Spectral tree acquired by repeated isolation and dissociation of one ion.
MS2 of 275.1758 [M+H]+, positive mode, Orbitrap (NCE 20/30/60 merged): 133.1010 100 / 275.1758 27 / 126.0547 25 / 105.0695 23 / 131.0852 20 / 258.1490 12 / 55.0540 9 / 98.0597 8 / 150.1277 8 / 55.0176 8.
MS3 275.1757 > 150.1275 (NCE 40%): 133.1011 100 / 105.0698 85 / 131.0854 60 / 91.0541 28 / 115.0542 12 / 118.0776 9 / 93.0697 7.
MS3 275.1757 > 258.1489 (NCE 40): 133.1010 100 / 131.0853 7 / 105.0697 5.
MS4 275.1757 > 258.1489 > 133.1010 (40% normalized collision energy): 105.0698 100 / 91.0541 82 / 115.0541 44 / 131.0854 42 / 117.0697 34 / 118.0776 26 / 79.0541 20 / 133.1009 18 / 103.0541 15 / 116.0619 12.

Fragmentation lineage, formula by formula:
C16H23N2O2+ -(C6H7NO2)-> C10H16N+
C16H23N2O2+ -(H3N)-> C16H20NO2+ -(C6H7NO2)-> C10H13+
- State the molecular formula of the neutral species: C16H22N2O2
- Assigned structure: Cc1cccc(C)c1CCNC(=O)C1CCNC(=O)C1
